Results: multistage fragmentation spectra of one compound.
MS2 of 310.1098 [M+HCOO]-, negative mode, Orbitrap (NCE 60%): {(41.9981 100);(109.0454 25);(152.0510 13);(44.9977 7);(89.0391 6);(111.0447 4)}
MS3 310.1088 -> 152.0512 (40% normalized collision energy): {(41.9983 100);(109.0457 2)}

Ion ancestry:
C15H17FNO5- -(C7H10O4)-> C8H7FNO-
1. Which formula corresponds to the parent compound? C14H16FNO3
2. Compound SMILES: Cc1ccc(F)cc1C(=O)NC1CCC(C(=O)O)C1
